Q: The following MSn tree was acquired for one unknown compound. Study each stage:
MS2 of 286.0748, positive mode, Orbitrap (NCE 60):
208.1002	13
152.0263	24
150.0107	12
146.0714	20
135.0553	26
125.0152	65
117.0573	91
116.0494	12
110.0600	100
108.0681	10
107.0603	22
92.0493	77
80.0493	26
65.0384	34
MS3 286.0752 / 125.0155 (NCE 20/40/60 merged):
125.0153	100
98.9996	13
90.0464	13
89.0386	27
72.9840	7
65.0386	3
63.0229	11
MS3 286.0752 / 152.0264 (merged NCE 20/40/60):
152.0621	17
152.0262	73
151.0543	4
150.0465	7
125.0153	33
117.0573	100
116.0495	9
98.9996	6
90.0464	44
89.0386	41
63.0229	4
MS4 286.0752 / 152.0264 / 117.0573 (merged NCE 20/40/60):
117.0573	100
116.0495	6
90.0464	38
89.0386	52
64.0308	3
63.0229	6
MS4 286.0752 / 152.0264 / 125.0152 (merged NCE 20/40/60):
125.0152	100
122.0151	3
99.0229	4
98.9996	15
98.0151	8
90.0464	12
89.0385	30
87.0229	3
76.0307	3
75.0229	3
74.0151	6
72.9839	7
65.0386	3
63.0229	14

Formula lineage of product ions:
C15H13ClN3O+, minus C7H6N2O gives C8H7ClN+, minus Cl gives C8H7N+
C15H13ClN3O+, minus C7H6N2O gives C8H7ClN+, minus CHN gives C7H6Cl+
Question: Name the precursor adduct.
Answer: [M+H]+
Question: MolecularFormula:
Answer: C15H12ClN3O
Question: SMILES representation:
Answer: Nc1cccc(Nc2ncc(-c3ccc(Cl)cc3)o2)c1
Question: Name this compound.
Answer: SIRT7 inhibitor 97491
